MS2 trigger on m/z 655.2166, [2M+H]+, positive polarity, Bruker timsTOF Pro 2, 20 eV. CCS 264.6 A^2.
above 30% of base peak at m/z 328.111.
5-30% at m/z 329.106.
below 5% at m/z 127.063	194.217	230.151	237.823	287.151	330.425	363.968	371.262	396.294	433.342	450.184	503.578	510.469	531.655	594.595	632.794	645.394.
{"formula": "C17H17N3O2S", "fragments": "328.111 C17H18N3O2S+"}
